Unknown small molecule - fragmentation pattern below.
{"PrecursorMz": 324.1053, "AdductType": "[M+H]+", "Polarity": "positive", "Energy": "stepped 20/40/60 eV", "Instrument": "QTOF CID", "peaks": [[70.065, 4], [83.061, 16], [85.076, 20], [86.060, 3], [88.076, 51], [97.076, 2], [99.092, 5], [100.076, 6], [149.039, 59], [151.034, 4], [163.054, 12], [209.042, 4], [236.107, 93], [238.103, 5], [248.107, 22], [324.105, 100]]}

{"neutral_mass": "323.0973", "precursor_ion": "C11H22N3O4S2+", "fragments": "236.107 C8H18N3O3S+, 149.039 C4H9N2O2S+, 88.076 C4H10NO+", "formula": "C11H21N3O4S2", "rdbe": "3", "groups": "amide, sulfonamide, thioether, piperazine, morpholine", "smiles": "CSCC(=O)N1CCN(S(=O)(=O)N2CCOCC2)CC1"}
